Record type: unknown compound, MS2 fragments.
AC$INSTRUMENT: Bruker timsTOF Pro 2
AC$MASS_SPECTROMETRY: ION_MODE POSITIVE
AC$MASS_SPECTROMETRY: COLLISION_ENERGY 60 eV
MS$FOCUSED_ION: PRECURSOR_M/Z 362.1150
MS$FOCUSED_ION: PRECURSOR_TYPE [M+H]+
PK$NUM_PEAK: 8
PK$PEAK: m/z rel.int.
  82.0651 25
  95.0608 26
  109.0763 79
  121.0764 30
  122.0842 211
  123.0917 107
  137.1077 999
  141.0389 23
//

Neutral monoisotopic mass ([M+H]+): 362.1150 - 1.0073 = 361.1077 Da
Taking C15H18F3N3O2S from the 101 candidates at 10 ppm (+1.5 ppm error, RDBE 7).
Taking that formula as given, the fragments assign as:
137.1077 C8H13N2+, loss of C7H6F3NO2S
123.0917 C7H11N2+, loss of C8H8F3NO2S
122.0842 C7H10N2+, loss of C8H9F3NO2S
109.0763 C6H9N2+, loss of C9H10F3NO2S
Taken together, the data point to 3,5-diethyl-1-methyl-N-[2-(trifluoromethyl)phenyl]-1H-pyrazole-4-sulfonamide (C15H18F3N3O2S; c1(C(F)(F)F)ccccc1NS(=O)(=O)c1c(CC)nn(C)c1CC).
